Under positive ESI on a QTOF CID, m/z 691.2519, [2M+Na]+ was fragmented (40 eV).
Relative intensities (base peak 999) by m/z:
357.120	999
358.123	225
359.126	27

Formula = C15H18F4N2O2
